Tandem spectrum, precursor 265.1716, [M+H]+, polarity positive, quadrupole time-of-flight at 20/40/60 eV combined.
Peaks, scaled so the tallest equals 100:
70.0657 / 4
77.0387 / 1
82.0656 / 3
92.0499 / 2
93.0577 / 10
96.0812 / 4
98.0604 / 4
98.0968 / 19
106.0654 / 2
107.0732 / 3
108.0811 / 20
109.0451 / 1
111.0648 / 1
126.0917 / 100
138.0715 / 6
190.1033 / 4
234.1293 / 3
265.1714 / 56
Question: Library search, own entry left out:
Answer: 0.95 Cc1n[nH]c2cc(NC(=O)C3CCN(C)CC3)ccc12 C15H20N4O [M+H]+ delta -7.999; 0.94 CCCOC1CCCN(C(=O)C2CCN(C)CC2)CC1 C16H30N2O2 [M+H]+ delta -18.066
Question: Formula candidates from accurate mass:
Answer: C17H25Cl (-0.6 ppm), C15H21FN2O (+2.0 ppm), C13H26FO2P (-4.2 ppm), C8H18F2N8 (+7.9 ppm), C10H24N4O2S (+8.8 ppm); 9 CHNOPSFCl formulas within 10 ppm
Question: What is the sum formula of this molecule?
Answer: C15H21FN2O
Question: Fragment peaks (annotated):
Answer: 126.0917 C7H12NO+; 108.0811 C7H10N+; 98.0968 C6H12N+
Question: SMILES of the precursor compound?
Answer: CCc1cc(NC(=O)C2CCN(C)CC2)ccc1F
